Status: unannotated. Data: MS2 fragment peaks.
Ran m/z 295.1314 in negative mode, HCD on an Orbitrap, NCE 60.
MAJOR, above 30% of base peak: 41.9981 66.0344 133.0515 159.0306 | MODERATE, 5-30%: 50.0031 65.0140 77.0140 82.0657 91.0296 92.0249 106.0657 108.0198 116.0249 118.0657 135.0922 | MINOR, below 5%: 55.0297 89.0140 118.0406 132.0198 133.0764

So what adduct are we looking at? [M-H]-
Monoisotopic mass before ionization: 296.1386
Give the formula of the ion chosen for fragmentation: C15H15N6O-
Peak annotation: 159.0306 C7H3N4O-, 135.0922 C8H11N2-, 133.0515 C6H5N4-, 116.0249 C6H2N3-, 106.0657 C7H8N-, 91.0296 C5H3N2-, 77.0140 C4HN2-, 41.9981 CNO-
How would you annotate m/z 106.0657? C7H8N-
What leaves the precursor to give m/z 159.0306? C8H12N2
Is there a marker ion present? 41.9981 = cyanate
Identify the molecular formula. C15H16N6O
double_bond_equivalents: 11
What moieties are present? amide; pyridine; pyrazole
Assigned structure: Cn1nc2c(c1C(=O)Nc1ccc3ncnn3c1)CCCC2
